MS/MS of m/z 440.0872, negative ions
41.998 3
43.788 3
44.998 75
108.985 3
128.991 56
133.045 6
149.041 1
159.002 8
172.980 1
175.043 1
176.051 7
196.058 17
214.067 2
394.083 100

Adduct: [M+HCOO]-
Formula: C20H17ClF3NO2
Fragments: 394.083 C20H16ClF3NO2-; 196.058 C10H8F2NO-; 176.051 C10H7FNO-; 159.002 C7H5ClFO-; 133.045 C9H6F-; 128.991 C6H3ClF-; 108.985 C6H2Cl-; 41.998 CNO-
Rdbe: 11
Groups: amide; benzene ring; aryl fluoride; aryl chloride
Smiles: O=C(NC1CCOC1c1ccc(Cl)c(F)c1)C1CC1c1c(F)cccc1F
Instrument: Orbitrap ID-X, MSn scans merged into one pseudo-MS2
Collision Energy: NCE 15/20/40/60 merged
